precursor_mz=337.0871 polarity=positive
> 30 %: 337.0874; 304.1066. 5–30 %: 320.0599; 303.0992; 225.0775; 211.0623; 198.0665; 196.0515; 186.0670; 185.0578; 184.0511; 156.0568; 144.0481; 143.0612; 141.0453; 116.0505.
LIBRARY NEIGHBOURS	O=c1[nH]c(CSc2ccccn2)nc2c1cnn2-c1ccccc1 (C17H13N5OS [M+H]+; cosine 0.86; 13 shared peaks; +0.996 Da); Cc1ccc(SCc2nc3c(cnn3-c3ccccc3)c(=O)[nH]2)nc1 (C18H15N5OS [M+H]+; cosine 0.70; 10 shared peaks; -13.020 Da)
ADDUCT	[M+H]+
CANDIDATE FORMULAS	C16H12N6OS (+1.5 ppm), C9H22Cl2N4O3S (+2.5 ppm), C7H19Cl2FN8S (-4.8 ppm); 104 CHNOPSFCl formulas within 10 ppm
FORMULA	C16H12N6OS
PRECURSOR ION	C16H13N6OS+
FRAGMENTS	320.0599 C16H10N5OS+, 225.0775 C12H9N4O+, 211.0623 C11H7N4O+, 196.0515 C11H6N3O+
GROUPS	thioether, benzene ring, pyrazole, pyrimidine
SMILES	O=c1[nH]c(CSc2ncccn2)nc2c1cnn2-c1ccccc1
INSTRUMENT	Bruker timsTOF Pro 2
COLLISION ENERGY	20/40/60 eV combined
CCS	169.4
